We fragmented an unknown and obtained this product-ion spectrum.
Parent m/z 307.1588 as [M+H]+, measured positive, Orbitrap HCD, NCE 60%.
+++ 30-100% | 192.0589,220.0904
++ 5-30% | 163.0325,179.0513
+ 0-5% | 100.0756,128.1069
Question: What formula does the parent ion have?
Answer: C15H23N4OS+
Question: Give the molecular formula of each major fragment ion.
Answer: 220.0904 C11H14N3S+; 192.0589 C9H10N3S+; 179.0513 C8H9N3S+; 163.0325 C8H7N2S+; 100.0756 C5H10NO+
Question: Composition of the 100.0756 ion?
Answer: C5H10NO+
Question: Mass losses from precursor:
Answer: C4H9NO (morpholine) to 220.0904
Question: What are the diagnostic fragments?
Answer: 100.0756 = methylene-morpholinium
Question: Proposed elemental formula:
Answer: C15H22N4OS
Question: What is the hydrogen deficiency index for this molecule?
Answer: 7
Question: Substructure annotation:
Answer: tertiary amine; aniline nitrogen; morpholine; thiophene; pyrimidine
Question: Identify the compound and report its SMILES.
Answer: Cc1sc2ncnc(NCCCN3CCOCC3)c2c1C
Question: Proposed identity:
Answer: N-(5,6-dimethylthieno[2,3-d]pyrimidin-4-yl)-N-[3-(4-morpholinyl)propyl]amine
